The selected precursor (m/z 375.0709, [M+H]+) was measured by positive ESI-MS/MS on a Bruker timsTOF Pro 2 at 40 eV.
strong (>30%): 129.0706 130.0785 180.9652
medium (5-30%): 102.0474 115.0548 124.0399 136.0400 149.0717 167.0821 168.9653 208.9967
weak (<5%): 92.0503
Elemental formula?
C18H19BrN2O2
Resolved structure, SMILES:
CN(Cc1ncccc1C(=O)O)CC1(c2ccc(Br)cc2)CC1
